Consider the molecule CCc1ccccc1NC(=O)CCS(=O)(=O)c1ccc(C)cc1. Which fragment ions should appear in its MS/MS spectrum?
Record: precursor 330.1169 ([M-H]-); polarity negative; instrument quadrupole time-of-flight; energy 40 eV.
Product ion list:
mz,intensity,formula
63.9635,8,O2S-
91.0563,37,C7H7-
107.0515,8,
155.0174,100,C7H7O2S-
157.0128,2,
Collision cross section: 171.5
